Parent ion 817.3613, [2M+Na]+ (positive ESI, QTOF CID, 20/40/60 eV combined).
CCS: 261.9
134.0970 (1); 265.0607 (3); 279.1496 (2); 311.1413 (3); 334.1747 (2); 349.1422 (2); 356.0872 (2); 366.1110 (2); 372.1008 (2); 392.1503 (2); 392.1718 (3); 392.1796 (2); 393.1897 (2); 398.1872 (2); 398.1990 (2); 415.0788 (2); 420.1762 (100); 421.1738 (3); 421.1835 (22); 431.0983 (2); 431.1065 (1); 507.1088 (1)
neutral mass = 397.1862
formula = C19H23N7O3
fragments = 420.1762 C19H23N7NaO3+
groups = amide, lactam, benzene ring, piperazine
smiles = O=C(Cn1cnnn1)N1CCN(C(=O)c2ccc(CN3CCCC3=O)cc2)CC1
